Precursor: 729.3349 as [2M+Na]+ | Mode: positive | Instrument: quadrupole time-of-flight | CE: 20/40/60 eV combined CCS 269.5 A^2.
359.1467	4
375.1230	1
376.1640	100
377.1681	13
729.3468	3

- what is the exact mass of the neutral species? 353.1739
- Neutral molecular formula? C20H23N3O3
